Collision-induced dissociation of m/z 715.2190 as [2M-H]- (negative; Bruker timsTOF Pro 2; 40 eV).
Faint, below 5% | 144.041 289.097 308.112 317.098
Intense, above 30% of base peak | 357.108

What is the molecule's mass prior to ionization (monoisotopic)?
358.1129
Top-ranked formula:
C19H16F2N2O3
Molecular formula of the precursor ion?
C38H31F4N4O6-
